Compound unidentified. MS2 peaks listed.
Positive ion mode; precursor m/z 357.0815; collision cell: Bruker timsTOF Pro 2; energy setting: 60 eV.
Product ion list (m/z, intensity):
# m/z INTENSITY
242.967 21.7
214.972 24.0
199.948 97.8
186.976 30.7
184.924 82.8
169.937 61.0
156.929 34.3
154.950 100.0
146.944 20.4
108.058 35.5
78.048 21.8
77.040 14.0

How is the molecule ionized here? [M+H]+
Formula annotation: C15H21BrN2O3
SMILES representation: CNC1CCN(C(=O)c2cc(OC)c(Br)c(OC)c2)CC1
